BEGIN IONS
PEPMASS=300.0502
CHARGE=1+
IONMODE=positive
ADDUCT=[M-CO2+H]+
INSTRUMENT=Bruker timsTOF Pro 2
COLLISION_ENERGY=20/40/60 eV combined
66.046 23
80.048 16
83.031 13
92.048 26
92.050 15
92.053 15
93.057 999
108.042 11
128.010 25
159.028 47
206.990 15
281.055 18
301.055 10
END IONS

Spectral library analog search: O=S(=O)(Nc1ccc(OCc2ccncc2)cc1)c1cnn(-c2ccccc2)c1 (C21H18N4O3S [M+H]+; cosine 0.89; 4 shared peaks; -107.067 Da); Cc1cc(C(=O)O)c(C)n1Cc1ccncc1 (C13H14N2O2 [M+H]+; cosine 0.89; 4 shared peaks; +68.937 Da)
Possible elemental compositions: C14H11F2NO5S (+0.4 ppm), C7H14ClF4N5S2 (+3.6 ppm), C12H17Cl2FNO3P (+5.9 ppm), C7H12Cl2FN9S (+8.8 ppm), C15H16Cl2NO2P (+9.3 ppm); 105 CHNOPSFCl formulas within 10 ppm
Top-ranked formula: C14H11F2NO5S
Major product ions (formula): 93.057 C6H7N+
Detected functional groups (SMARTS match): carboxylic acid, methoxy, aniline nitrogen, sulfonamide, benzene ring, aryl fluoride
Please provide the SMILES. COc1cc(F)cc(F)c1S(=O)(=O)Nc1ccc(C(=O)O)cc1
Name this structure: 4-(2,4-difluoro-6-methoxybenzenesulfonamido)benzoic acid
